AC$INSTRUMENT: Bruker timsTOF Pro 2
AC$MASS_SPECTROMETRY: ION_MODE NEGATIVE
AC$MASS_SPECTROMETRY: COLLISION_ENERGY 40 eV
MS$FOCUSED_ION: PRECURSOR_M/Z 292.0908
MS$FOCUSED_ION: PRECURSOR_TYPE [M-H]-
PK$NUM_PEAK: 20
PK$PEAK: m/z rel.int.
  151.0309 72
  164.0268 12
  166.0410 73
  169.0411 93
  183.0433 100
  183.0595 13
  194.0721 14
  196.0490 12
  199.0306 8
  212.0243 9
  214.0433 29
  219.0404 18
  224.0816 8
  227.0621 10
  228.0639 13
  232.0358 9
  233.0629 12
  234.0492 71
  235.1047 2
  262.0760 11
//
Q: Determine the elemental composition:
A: C14H13F2N3O2
Q: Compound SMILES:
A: CC(CO)Nc1c(C#N)cnc2ccc(OC(F)F)cc12
Q: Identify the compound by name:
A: 6-(difluoromethoxy)-4-[(1-hydroxypropan-2-yl)amino]quinoline-3-carbonitrile
